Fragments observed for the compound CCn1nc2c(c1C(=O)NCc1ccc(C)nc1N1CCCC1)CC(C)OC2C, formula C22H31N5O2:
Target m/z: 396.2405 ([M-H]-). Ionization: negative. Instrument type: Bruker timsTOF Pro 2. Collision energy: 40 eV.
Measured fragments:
#1 151.088,100
#2 107.060,38
#3 179.118,17
#4 135.093,14
